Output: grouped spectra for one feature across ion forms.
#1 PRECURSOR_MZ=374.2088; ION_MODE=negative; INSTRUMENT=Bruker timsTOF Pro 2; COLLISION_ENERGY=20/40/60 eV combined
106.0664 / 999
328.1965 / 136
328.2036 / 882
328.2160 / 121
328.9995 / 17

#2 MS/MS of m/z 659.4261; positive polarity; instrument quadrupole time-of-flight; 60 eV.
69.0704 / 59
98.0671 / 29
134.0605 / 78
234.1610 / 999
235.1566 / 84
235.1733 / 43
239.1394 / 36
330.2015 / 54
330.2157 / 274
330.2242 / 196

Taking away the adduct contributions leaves 329.2106 from 374.2088 as [M+HCOO]-, 329.2094 from 659.4261 as [2M+H]+.
Deduce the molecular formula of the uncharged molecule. C19H27N3O2. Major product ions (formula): from the [2M+H]+ precursor, 330.2157 C19H28N3O2+; 234.1610 C13H20N3O+; 134.0605 C8H8NO+; 69.0704 C5H9+. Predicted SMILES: CCC1CC1C(=O)N1CCC(NC(=O)Cc2cncc(C)c2)CC1.
